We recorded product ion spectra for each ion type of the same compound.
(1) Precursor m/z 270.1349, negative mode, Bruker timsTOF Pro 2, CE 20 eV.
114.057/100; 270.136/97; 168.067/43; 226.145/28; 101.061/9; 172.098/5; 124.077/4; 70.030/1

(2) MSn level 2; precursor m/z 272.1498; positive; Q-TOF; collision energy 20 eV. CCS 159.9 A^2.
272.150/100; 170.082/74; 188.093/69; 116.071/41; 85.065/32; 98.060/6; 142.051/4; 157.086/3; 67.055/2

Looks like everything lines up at 271.1422 from 270.1349 as [M-H]-; 271.1425 from 272.1498 as [M+H]+ neutral.
Q: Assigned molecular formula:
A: C13H21NO5
Q: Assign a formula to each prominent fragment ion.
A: from the [M-H]- precursor, 226.145 C12H20NO3-, 172.098 C8H14NO3-, 168.067 C8H10NO3-, 114.057 C5H8NO2-, 101.061 C5H9O2-
Q: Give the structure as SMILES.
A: O=C(O)C1CCN(C(=O)CCOCC2CCCO2)C1
Q: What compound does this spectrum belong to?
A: 1-{3-[(oxolan-2-yl)methoxy]propanoyl}pyrrolidine-3-carboxylic acid
